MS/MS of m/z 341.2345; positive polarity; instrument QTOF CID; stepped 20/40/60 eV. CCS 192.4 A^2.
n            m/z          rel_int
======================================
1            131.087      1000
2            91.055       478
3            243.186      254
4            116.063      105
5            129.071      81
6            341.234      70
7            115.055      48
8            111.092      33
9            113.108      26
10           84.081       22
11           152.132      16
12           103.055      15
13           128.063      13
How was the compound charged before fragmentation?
[M+H]+
Predicted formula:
C20H28N4O
Fragment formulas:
243.186 C16H23N2+, 131.087 C10H11+, 129.071 C10H9+, 116.063 C9H8+, 91.055 C7H7+
Are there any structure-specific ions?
91.055 = benzyl/tropylium
Which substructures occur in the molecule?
tertiary amine; benzene ring; piperazine
Translate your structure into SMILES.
CCc1noc(C(C)N2CCN(CC(C)=Cc3ccccc3)CC2)n1
